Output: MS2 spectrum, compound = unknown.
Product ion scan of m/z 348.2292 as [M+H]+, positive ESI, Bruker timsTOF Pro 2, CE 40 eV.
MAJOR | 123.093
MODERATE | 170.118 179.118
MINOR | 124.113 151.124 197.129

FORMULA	C19H29N3O3
SMILES	Cc1nn(C)c(C)c1CC(C)C(=O)N1C(C(=O)O)CC2CCCCC21
NAME	1-[2-methyl-3-(1,3,5-trimethyl-1H-pyrazol-4-yl)propanoyl]-octahydro-1H-indole-2-carboxylic acid
